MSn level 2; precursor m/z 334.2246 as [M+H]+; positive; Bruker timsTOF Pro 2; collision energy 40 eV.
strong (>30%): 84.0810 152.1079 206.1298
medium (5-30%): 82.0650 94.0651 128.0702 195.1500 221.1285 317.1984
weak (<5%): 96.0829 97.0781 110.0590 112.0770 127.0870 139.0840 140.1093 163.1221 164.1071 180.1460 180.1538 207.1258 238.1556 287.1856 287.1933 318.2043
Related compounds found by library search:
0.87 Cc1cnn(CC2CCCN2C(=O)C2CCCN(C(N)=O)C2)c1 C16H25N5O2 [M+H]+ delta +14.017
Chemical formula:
C17H27N5O2
Deduce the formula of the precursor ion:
C17H28N5O2+
What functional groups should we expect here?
amide; urea; piperidine; pyrrolidine; pyrazole
Name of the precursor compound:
3-{2-[(3,5-dimethyl-1H-pyrazol-1-yl)methyl]pyrrolidine-1-carbonyl}piperidine-1-carboxamide
Structure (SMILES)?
Cc1cc(C)n(CC2CCCN2C(=O)C2CCCN(C(N)=O)C2)n1
